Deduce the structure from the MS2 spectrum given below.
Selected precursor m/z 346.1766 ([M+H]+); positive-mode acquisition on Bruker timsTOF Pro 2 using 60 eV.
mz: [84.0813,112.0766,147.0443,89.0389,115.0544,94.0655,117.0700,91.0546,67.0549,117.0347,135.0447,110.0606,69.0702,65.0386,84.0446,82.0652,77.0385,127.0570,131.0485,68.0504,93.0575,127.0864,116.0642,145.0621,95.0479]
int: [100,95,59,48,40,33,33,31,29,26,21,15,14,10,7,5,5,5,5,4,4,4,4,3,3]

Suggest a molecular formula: C18H23N3O4
Annotated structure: NC(=O)C1CCN(C(=O)NCC2(c3ccc4c(c3)OCO4)CC2)CC1
